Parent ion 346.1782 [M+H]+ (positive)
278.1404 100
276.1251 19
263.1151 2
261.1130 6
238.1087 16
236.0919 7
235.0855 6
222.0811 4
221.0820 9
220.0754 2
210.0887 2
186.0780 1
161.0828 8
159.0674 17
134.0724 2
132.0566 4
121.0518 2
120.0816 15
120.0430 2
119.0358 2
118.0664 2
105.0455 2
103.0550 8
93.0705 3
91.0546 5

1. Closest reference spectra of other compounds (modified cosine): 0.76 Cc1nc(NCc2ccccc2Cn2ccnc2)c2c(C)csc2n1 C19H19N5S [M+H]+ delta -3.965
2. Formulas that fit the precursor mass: C19H19N7 (+2.1 ppm), C12H28FN3O5S (-7.1 ppm), C13H24ClN7O2 (+8.5 ppm), C20H24FNO3 (-9.0 ppm); 48 CHNOPSFCl formulas within 10 ppm
3. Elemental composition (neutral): C19H19N7
4. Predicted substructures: benzene ring; imidazole; pyrimidine
5. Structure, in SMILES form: c1ccc(Cn2ccnc2)c(CNc2ncnc3c2ncn3C2CC2)c1
6. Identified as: 9-cyclopropyl-N-({2-[(1H-imidazol-1-yl)methyl]phenyl}methyl)-9H-purin-6-amine
7. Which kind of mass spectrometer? Bruker timsTOF Pro 2
8. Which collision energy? 40 eV
9. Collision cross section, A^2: 180.8
